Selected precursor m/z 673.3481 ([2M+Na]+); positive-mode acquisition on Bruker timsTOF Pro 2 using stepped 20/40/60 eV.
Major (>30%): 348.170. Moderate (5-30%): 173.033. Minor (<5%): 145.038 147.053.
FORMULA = C19H23N3O2
FRAGMENTS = 173.033 C7H6N2NaO2+
SMILES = c1(C)ccc(CN(C(=O)c2nc(C)c(C)[nH]c2=O)C2CC2)cc1C
NAME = N-cyclopropyl-N-[(3,4-dimethylphenyl)methyl]-5,6-dimethyl-3-oxo-3,4-dihydropyrazine-2-carboxamide
